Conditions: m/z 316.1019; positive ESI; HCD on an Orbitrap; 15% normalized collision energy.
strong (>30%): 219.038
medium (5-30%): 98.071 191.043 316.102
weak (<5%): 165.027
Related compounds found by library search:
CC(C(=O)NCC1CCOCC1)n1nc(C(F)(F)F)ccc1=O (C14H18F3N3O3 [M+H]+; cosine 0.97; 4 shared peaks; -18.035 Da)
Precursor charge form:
[M+H]+
So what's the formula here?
C12H12F3N5O2
Identify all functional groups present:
amide, pyrazole, trifluoromethyl
Give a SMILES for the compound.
CC(C(=O)Nc1cnn(C)c1)n1nc(C(F)(F)F)ccc1=O
